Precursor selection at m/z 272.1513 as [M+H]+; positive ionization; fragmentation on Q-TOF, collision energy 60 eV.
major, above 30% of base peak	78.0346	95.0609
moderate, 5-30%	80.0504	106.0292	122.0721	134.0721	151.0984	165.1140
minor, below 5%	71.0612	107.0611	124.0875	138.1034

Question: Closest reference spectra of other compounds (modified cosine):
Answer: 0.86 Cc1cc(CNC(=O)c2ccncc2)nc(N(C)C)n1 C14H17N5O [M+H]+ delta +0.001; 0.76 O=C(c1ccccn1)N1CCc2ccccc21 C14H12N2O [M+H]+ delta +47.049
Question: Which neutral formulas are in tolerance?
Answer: C6H19ClFN9 (+1.6 ppm), C14H17N5O (+2.6 ppm), C8H19F2N5O3 (-5.8 ppm), C11H23F2NO2S (+8.4 ppm), C11H21N5OS (-9.8 ppm); 14 CHNOPSFCl formulas within 10 ppm
Question: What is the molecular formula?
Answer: C14H17N5O
Question: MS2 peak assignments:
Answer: 165.1140 C8H13N4+; 151.0984 C7H11N4+; 134.0721 C7H8N3+; 122.0721 C6H8N3+; 106.0292 C6H4NO+; 95.0609 C5H7N2+; 80.0504 C5H6N+; 78.0346 C5H4N+
Question: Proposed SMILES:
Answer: c1(C)cc(CNC(=O)c2cccnc2)nc(N(C)C)n1
